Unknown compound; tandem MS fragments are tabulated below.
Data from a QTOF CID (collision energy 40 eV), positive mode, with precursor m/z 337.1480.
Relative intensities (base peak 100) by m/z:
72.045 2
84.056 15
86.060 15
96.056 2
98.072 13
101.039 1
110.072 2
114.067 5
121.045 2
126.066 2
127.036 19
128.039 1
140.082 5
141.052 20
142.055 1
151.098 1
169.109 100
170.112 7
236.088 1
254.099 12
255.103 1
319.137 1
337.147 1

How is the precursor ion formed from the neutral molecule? [M+H]+
Formula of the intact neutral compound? C16H18F2N4O2
Moieties: amide; benzene ring; morpholine; aryl fluoride
In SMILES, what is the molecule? Cn1cnnc1C1CN(C(=O)CCc2ccc(F)cc2F)CCO1
